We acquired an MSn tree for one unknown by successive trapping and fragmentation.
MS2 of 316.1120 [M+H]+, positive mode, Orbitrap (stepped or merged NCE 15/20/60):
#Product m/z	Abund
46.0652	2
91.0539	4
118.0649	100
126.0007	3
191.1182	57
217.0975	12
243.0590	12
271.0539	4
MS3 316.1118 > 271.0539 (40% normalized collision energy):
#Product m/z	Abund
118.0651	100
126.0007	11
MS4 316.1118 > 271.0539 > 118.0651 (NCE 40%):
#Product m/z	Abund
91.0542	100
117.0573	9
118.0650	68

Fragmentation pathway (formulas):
C16H18N3O2S+ -(C2H7N)-> C14H11N2O2S+ -(C6H3NO2S)-> C8H8N+
Formula	C16H17N3O2S
Smiles	CCNC(=O)C1Cc2ccccc2N1C(=O)Nc1cccs1
